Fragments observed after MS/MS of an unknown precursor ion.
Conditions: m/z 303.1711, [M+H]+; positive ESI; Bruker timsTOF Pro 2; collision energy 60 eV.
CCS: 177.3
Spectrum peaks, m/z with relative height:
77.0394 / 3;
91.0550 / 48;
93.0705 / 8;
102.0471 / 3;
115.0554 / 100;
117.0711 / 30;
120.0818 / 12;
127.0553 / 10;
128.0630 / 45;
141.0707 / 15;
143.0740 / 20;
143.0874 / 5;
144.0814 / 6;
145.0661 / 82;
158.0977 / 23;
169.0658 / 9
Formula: C17H22N2O3
Smiles: CC1=C(C(=O)OC(C)(C)C)C(c2ccc(C)cc2)NC(=O)N1
